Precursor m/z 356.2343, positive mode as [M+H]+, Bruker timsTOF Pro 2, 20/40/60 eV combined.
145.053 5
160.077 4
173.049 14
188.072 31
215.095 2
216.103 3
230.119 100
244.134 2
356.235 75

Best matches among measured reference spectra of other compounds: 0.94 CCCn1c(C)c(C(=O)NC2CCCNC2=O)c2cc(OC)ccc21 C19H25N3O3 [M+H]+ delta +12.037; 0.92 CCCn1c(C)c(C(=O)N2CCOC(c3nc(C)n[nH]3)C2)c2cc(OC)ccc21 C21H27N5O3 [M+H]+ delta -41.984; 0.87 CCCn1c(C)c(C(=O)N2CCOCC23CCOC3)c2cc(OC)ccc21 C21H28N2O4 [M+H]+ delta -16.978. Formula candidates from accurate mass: C16H32F3N3S (+0.3 ppm), C21H29N3O2 (+2.9 ppm), C18H33ClF3N (+4.7 ppm); 31 CHNOPSFCl formulas within 10 ppm. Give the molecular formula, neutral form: C21H29N3O2. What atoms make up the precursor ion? C21H30N3O2+. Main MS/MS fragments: 230.119 C14H16NO2+; 188.072 C11H10NO2+; 160.077 C10H10NO+. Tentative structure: CCCn1c(C)c(C(=O)N2CC3CN(C)CC3C2)c2cc(OC)ccc21.
